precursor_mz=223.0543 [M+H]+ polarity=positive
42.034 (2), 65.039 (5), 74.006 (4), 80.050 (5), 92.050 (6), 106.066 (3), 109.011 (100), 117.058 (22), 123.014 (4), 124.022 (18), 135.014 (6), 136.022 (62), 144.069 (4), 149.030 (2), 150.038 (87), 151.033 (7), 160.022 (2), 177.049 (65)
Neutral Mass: 222.0463
Formula: C10H10N2O2S
Precursor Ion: C10H11N2O2S+
Smiles: Cc1nc(-c2cc(C(=O)O)n(C)c2)cs1
Instrument: Orbitrap ID-X
Collision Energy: NCE 60
